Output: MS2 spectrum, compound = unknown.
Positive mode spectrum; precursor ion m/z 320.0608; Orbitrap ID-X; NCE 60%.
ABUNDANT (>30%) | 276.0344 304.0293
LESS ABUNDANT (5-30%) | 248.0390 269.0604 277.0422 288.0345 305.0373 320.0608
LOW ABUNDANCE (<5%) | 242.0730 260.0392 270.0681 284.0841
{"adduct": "[M+H]+", "fragments": "305.0373 C14H9ClFN3O2+, 304.0293 C14H8ClFN3O2+, 288.0345 C14H8ClFN3O+, 276.0344 C13H8ClFN3O+, 269.0604 C14H8FN3O2+", "formula": "C15H11ClFN3O2", "class": "Diazanaphthalenes / Benzodiazines", "groups": "phenol, methoxy, aniline nitrogen, benzene ring, pyrimidine, aryl fluoride, aryl chloride", "smiles": "COc1cc2ncnc(Nc3ccc(F)c(Cl)c3)c2cc1O"}
